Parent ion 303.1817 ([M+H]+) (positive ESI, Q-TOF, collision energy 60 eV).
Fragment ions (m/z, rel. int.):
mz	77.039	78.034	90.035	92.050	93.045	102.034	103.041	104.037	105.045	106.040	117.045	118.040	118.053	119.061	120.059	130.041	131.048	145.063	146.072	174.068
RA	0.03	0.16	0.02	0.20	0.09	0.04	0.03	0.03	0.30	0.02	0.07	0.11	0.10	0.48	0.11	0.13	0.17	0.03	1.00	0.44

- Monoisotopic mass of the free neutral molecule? 302.1743
- Parent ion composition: C16H23N4O2+
- Assign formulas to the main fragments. 174.068 C9H8N3O+, 146.072 C8H8N3+, 130.041 C7H4N3+, 92.050 C6H6N+, 78.034 C5H4N+
- Elemental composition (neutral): C16H22N4O2
- Total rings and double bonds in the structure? 8
- Moieties: amide; pyridine; piperidine; pyrazole
- SMILES: CCOC1CCN(C(=O)c2cnc3c(c2)c(C)nn3C)CC1
